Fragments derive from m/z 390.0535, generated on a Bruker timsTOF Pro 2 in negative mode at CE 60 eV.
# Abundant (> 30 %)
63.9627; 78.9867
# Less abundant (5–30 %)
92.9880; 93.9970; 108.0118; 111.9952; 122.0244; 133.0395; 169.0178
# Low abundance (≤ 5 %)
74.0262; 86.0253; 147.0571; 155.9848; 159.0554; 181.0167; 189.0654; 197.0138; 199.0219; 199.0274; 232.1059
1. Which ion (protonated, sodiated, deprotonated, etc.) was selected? [M-H]-
2. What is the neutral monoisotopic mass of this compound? 391.0605
3. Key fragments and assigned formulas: 111.9952 C5H3ClN-, 108.0118 C2H6NO2S-, 93.9970 CH4NO2S-, 78.9867 CH3O2S-, 63.9627 O2S-
4. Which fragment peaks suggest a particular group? 74.0262 = glycinate
5. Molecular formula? C14H18ClN3O6S
6. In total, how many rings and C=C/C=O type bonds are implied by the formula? 7
7. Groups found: carboxylic acid, amide, sulfonamide, pyridine, morpholine, aryl chloride
8. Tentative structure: CS(=O)(=O)N(CC(=O)O)CC1CN(C(=O)c2ccc(Cl)cn2)CCO1
